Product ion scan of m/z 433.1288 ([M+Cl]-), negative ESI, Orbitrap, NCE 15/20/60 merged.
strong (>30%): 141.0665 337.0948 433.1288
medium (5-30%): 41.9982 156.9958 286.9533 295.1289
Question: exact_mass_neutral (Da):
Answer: 398.1608
Question: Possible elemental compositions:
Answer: C16H29F2N2O3PS (-2.7 ppm), C19H27ClN2O5 (-3.6 ppm), C19H26O9 (+4.3 ppm); 63 CHNOPSFCl formulas within 5 ppm
Question: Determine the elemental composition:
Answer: C19H27ClN2O5
Question: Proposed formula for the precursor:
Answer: C19H27Cl2N2O5-
Question: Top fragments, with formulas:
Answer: 337.0948 C16H18ClN2O4-, 141.0665 C6H9N2O2-, 41.9982 CNO-
Question: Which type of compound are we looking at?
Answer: Peptidomimetics / Hybrid peptides
Question: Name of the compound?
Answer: (S,S)-Valifenalate
Question: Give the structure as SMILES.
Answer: COC(=O)CC(NC(=O)C(NC(=O)OC(C)C)C(C)C)c1ccc(Cl)cc1
